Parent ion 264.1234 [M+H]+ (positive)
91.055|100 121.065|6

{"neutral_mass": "263.1158", "candidate_formulas": "C14H17NO4 (+1.4 ppm), C7H14F5N5 (-3.1 ppm), C9H18ClN5O2 (+4.6 ppm), C12H22FNS2 (-6.3 ppm); 14 CHNOPSFCl formulas within 10 ppm", "formula": "C14H17NO4", "precursor_ion": "C14H18NO4+", "smiles": "Cc1ccccc1OCC(=O)NC1(C(=O)O)CCC1", "instrument": "Bruker timsTOF Pro 2", "collision_energy": "60 eV", "ccs": "159.9"}
